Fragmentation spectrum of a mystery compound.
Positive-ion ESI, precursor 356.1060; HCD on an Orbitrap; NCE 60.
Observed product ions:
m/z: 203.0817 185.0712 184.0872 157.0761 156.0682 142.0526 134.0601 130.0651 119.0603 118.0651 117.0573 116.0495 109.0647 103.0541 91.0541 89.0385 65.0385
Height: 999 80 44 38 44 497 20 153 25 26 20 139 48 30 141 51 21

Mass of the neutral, [M+H]+ basis: 356.1060 - 1.0073 = 355.0987 Da
Mass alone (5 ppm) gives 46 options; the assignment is C18H17N3O3S, error -1.0 ppm, RDBE 12.
Fragment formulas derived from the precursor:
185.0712 C11H9N2O+, loss of C7H9NO2S
184.0872 C11H10N3+, loss of C7H8O3S
157.0761 C10H9N2+, loss of C8H9NO3S
91.0541 C7H7+, loss of C11H11N3O3S
89.0385 C7H5+, loss of C11H13N3O3S
The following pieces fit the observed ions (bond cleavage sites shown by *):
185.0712 *C(=O)c1cc(C)n(-c2ccccc2)n1
157.0761 *c1cc(C)n(-c2ccccc2)n1
91.0541 *c1ccc(C)cc1
89.0385 *c1ccc(C)cc1
The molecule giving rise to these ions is Cc1ccc(S(=O)(=O)NC(=O)c2cc(C)n(-c3ccccc3)n2)cc1 (C18H17N3O3S).
